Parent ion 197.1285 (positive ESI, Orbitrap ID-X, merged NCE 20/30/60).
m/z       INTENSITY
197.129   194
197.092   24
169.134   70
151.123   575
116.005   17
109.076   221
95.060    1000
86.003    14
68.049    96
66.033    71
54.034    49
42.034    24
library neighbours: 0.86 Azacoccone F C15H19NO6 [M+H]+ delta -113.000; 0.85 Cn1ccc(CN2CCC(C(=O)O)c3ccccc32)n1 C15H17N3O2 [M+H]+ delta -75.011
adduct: [M+H]+
candidate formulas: C10H16N2O2 (+0.2 ppm), C5H17ClN6 (+4.6 ppm)
formula: C10H16N2O2
neutral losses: CO (carbon monoxide) to 169.134; CH2O2 (formic acid (or H2O + CO)) to 151.123
smiles: CC(C)(C)Cc1cn[nH]c1CC(=O)O
